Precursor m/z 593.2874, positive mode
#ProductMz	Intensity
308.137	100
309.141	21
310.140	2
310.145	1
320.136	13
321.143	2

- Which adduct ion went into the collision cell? [2M+Na]+
- What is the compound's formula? C16H19N3O2
- Instrument: Bruker timsTOF Pro 2
- Collision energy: 20/40/60 eV combined
- Collision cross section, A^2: 239.9
